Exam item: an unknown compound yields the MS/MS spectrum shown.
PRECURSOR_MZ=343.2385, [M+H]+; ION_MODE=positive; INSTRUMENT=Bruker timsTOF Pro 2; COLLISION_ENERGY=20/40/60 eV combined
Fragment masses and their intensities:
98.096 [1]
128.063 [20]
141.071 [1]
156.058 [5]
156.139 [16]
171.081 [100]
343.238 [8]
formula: C21H30N2O2
smiles: COc1ccc2cc(CNCC3CCN(CC(C)O)CC3)ccc2c1
